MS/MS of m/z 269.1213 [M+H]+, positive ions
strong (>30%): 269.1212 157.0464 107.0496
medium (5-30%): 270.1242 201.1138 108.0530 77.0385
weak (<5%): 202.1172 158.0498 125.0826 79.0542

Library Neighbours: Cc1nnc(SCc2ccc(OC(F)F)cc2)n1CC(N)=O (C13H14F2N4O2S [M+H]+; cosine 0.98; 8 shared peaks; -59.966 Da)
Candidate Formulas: C12H14F2N4O (+1.7 ppm), C9H15F3N4O2 (-2.6 ppm), C11H19ClF2N2O (-5.1 ppm), C9H21ClN4OS (+5.8 ppm), C11H24O3S2 (-9.9 ppm); 18 CHNOPSFCl formulas within 10 ppm
Formula: C12H14F2N4O
Groups: benzene ring
Smiles: Cc1nc(NCc2ccc(OC(F)F)cc2)n(C)n1
Name: N-{[4-(difluoromethoxy)phenyl]methyl}-1,3-dimethyl-1H-1,2,4-triazol-5-amine
Instrument: Bruker timsTOF Pro 2
Collision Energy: stepped 20/40/60 eV
Ccs: 156.5
